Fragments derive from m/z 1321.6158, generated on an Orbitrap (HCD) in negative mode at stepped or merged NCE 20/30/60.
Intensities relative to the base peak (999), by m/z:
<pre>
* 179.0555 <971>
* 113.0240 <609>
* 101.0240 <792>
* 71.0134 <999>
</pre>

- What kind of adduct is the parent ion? [M+Cl]-
- Calculate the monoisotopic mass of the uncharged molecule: 1286.6507
- Formula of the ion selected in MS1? C60H102ClO29-
- Note: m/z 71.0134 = C3H3O2-
- Provide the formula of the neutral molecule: C60H102O29
- What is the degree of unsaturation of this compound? 10
- Chemical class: Steroidal glycosides
- Classification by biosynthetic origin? Terpenoids > Triterpenoids > Cucurbitane triterpenoids
- Can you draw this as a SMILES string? CC(CCC(OC1OC(COC2OC(CO)C(O)C(O)C2O)C(O)C(O)C1OC1OC(CO)C(O)C(O)C1O)C(C)(C)O)C1CCC2(C)C3CC=C4C(CCC(OC5OC(COC6OC(CO)C(O)C(O)C6O)C(O)C(O)C5O)C4(C)C)C3(C)C(O)CC12C
- Name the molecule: Mogroside V
- In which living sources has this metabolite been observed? Siraitia grosvenorii, Siraitia siamensis
